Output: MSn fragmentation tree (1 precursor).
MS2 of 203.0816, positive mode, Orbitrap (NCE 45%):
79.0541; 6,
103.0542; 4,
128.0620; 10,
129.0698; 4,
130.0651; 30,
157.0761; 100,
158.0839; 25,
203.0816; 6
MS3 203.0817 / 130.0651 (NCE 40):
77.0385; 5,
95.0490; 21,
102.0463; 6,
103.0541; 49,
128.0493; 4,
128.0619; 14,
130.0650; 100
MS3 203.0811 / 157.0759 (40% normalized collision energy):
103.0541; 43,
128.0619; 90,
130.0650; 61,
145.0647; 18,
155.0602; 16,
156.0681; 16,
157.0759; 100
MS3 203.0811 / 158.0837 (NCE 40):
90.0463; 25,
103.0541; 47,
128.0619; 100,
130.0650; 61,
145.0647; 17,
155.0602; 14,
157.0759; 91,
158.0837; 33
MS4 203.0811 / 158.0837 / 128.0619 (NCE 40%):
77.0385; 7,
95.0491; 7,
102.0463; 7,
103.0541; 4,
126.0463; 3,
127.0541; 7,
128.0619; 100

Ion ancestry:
C11H11N2O2+, minus CH2O2 gives C10H9N2+
C11H11N2O2+, minus CHO2 gives C10H10N2+, minus H2N2 gives C10H8+
- Which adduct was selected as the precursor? [M+H]+
- Neutral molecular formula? C11H10N2O2
- Proposed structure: O=C(O)Cc1ccc(-n2cccn2)cc1
